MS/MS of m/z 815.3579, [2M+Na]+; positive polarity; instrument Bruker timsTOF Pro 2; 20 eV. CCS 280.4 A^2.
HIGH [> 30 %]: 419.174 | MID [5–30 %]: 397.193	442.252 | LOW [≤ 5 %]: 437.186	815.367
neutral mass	396.1849
formula	C23H25FN2O3
